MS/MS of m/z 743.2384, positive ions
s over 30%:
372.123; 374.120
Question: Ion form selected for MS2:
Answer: [2M+H]+
Question: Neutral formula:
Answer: C18H18ClN5O2
Question: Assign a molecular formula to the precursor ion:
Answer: C36H37Cl2N10O4+
Question: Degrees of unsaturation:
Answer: 12
Question: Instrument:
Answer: Bruker timsTOF Pro 2
Question: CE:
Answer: 20 eV
Question: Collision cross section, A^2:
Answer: 270.4
